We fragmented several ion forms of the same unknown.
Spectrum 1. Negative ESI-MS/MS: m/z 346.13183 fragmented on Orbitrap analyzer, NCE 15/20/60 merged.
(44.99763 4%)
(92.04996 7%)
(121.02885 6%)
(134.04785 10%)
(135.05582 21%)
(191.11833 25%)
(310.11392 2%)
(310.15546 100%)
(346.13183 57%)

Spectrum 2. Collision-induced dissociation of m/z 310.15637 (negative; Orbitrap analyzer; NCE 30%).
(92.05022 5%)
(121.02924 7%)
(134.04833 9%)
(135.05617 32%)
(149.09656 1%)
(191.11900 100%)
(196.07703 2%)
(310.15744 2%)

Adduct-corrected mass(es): 311.1624 from 346.13183 as [M+Cl]-; 311.1636 from 310.15637 as [M-H]-.
FORMULA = C18H21N3O2
FRAGMENTS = from the [M-H]- precursor, 191.11900 C11H15N2O-, 135.05617 C7H7N2O-, 134.04833 C7H6N2O-, 92.05022 C6H6N-
SMILES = CC(C)(C)N(NC(=O)Nc1ccccc1)C(=O)c1ccccc1
